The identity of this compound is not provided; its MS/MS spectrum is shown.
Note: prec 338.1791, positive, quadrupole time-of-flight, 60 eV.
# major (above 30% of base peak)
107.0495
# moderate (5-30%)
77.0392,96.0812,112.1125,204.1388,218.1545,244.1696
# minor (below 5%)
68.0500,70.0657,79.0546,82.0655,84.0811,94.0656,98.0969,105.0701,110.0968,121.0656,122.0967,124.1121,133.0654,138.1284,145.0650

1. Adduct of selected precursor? [M+H]+
2. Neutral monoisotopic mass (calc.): 337.1712
3. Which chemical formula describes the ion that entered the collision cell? C18H28NO3S+
4. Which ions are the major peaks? 244.1696 C16H22NO+, 218.1545 C14H20NO+, 204.1388 C13H18NO+, 112.1125 C7H14N+, 107.0495 C7H7O+, 96.0812 C6H10N+, 84.0811 C5H10N+, 77.0392 C6H5+
5. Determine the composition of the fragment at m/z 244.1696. C16H22NO+
6. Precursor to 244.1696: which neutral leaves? C2H6O2S
7. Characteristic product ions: 107.0495 = hydroxybenzyl; 84.0811 = tetrahydropyridinium (piperidine type); 77.0392 = phenyl
8. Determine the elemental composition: C18H27NO3S
9. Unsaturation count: 6
10. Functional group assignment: sulfone, phenol, tertiary amine, benzene ring, piperidine
11. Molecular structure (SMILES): O=S1(=O)CCCC1CN1CCC(CCc2ccc(O)cc2)CC1
